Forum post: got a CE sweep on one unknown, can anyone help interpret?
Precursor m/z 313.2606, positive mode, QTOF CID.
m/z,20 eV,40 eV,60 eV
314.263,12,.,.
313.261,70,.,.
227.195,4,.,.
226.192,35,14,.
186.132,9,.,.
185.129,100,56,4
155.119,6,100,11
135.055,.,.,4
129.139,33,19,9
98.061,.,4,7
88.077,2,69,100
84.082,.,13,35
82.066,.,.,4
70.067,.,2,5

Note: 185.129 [C9H17N2O2+] is the top peak at low CE, replaced by 88.077 [C4H10NO+] once the energy is high.
{"adduct": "[M+H]+", "fragments": "226.192 C12H24N3O+; 185.129 C9H17N2O2+; 155.119 C8H15N2O+; 129.139 C7H17N2+; 88.077 C4H10NO+; 84.082 C5H10N+", "formula": "C16H32N4O2", "smiles": "CN(C)CC1CCN(C(=O)NCC(C)(C)N2CCOCC2)C1"}
